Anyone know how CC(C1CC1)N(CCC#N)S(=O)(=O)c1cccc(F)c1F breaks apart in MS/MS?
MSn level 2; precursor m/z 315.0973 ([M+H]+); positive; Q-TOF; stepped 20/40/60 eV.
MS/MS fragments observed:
* 69.069 ... 7
* 80.047 ... 6
* 91.056 ... 6
* 94.065 ... 9
* 110.098 ... 14
* 113.020 ... 100
* 113.023 ... 16
* 120.080 ... 10
* 122.097 ... 56
* 141.026 ... 12
* 176.982 ... 87
* 315.098 ... 44
CCS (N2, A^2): 166.2
